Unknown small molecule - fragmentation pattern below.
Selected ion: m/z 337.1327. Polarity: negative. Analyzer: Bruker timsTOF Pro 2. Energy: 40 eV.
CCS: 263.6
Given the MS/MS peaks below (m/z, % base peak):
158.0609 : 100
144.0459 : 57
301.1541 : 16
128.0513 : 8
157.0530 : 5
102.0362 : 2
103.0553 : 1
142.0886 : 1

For [M+Cl]- the neutral molecule weighs 337.1327 - 34.9694 = 302.1633.
Note: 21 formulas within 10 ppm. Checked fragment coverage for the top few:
C17H22N2O3 +0.8 ppm, 100%
C15H24F2N2S +1.6 ppm, 94%
C13H18N8O +9.7 ppm, 99%
On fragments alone C17H22N2O3 and C13H18N8O are a draw. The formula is C17H22N2O3 (+0.8 ppm, RDBE 8).
Fragment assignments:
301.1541 C17H21N2O3-, loss of hydrogen chloride (ClH)
158.0609 C10H8NO-, loss of C7H14ClNO2
144.0459 C9H6NO-, loss of C8H16ClNO2
128.0513 C9H6N-, loss of C8H16ClNO3
Substructure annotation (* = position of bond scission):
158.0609 *Cn1ccc(=O)c2ccccc21
144.0459 *n1ccc(=O)c2ccccc21
Conclusion: N-(3-hydroxy-2,3-dimethylbutan-2-yl)-2-(4-oxo-1,4-dihydroquinolin-1-yl)acetamide, C17H22N2O3, CC(C)(O)C(C)(C)NC(=O)Cn1ccc(=O)c2ccccc21.
